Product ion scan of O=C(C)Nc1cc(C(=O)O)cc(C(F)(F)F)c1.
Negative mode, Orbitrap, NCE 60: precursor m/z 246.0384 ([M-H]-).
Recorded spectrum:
INTENSE (over 30%): 160.038 [C7H5F3N-]
MODERATE (5 to 30%): 41.998 [CNO-] / 58.029 [C2H4NO-] / 120.025
FAINT (up to 5%): 92.995 / 100.019 / 140.032 [C7H4F2N-] / 143.011 [C7H2F3-]
